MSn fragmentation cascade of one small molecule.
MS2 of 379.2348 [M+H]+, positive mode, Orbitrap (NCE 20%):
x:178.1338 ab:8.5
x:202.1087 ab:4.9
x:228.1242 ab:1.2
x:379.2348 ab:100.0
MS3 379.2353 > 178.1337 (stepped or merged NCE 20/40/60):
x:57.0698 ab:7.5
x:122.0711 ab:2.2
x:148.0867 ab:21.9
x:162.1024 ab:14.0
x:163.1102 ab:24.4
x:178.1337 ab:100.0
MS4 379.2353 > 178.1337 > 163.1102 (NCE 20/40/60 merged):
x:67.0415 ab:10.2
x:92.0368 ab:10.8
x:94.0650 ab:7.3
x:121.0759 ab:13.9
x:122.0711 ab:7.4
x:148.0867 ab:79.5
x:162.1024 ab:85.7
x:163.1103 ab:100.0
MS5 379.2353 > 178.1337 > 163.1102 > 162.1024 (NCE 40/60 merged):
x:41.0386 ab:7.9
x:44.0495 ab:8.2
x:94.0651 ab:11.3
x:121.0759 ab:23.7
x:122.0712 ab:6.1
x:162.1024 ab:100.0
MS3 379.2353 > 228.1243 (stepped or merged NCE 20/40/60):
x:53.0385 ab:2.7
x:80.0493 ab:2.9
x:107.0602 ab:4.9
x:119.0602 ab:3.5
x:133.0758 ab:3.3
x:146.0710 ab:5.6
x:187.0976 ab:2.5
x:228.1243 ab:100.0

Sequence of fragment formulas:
C20H27N8+ -(C10H11N5)-> C10H16N3+ -(CH3)-> C9H13N3+ -(H)-> C9H12N3+
C20H27N8+ -(C8H13N3)-> C12H14N5+
1. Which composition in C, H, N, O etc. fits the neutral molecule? C20H26N8
2. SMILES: c1(-n2ccc(C)n2)ccc(N2CCN(c3ccc(C(C)(C)C)nn3)CC2)nn1
